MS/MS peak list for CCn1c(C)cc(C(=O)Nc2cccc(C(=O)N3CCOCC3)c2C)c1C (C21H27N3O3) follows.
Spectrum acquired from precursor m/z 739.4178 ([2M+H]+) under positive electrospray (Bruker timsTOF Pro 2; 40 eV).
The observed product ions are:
M/Z rel_int label
370.214 100 C21H28N3O3+
124.113 20 C8H14N+
283.144 19 C17H19N2O2+
150.091 5 C9H12NO+
CCS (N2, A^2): 285.3
